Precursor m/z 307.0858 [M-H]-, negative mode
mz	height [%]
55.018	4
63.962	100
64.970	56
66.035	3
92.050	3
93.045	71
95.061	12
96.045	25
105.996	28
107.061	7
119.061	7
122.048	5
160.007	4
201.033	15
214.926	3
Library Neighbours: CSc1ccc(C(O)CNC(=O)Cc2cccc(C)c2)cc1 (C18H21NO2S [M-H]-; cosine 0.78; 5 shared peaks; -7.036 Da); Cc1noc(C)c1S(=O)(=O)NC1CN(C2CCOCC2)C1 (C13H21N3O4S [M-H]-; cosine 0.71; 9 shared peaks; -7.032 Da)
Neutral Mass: 308.0943
Candidate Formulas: C10H14F2N4O5 (-0.5 ppm), C13H13FN4O4 (+3.2 ppm), C13H16N4O3S (-4.0 ppm); 29 CHNOPSFCl formulas within 5 ppm
Formula: C13H16N4O3S
Fragments: 105.996 C2H4NO2S-, 96.045 C5H6NO-, 93.045 C5H5N2-, 64.970 HO2S-, 63.962 O2S-
Groups: sulfonamide; pyridine
Smiles: Cc1noc(C)c1S(=O)(=O)NC1CN(c2ccccn2)C1
Name: 3,5-dimethyl-N-[1-(pyridin-2-yl)azetidin-3-yl]-1,2-oxazole-4-sulfonamide
Instrument: Orbitrap ID-X
Collision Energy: 60% (normalized)
